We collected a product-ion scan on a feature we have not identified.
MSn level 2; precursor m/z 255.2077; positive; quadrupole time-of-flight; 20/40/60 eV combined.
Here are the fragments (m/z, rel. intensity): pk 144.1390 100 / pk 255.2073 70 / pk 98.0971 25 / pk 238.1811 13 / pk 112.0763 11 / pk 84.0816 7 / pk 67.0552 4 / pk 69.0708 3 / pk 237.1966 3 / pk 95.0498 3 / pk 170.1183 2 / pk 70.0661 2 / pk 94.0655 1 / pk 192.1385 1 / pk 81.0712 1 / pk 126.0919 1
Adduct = [M+H]+
Formula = C14H26N2O2
Smiles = C1CC(COCC)CN(C(=O)C2CCCC2N)C1
